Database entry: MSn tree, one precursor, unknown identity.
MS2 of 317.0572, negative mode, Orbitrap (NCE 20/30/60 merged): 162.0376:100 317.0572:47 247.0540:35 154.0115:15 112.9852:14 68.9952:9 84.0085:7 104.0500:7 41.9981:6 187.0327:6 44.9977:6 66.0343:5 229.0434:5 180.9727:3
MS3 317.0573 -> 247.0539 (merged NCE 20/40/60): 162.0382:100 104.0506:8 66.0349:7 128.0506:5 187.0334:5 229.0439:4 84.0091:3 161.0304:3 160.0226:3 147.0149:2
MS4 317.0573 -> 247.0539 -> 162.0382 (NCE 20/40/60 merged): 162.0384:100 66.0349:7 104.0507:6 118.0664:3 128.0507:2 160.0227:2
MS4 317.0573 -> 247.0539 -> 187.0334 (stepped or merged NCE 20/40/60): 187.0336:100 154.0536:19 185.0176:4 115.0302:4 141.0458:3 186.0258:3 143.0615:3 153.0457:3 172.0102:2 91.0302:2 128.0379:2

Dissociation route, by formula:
C13H12F3N2O2S- -(CHF3)-> C12H11N2O2S- -(C3H3NO2)-> C9H8NS-
C13H12F3N2O2S- -(CHF3)-> C12H11N2O2S- -(C2H4O2)-> C10H7N2S-
What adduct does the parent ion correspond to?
[M-H]-
MolecularFormula:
C13H13F3N2O2S
Canonical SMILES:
Cc1ccc(-c2c[nH]cc2C(=O)NCC(O)C(F)(F)F)s1
